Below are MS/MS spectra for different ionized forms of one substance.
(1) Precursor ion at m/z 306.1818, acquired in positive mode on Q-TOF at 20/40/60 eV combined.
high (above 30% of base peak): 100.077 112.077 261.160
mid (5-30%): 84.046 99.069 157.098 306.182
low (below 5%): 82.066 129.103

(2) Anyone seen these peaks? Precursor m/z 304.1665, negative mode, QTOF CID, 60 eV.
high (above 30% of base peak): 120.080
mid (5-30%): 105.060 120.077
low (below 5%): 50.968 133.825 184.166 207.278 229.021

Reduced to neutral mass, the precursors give 305.1745 from 306.1818 as [M+H]+; 305.1738 from 304.1665 as [M-H]-.
Question: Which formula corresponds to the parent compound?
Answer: C16H23N3O3
Question: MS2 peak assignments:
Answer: from the [M+H]+ precursor, 261.160 C15H21N2O2+; 157.098 C7H13N2O2+; 112.077 C6H10NO+; 100.077 C5H10NO+; 84.046 C4H6NO+
Question: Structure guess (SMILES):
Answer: CCc1cccc(NC(=O)CN2CCOC(C)C2C(N)=O)c1
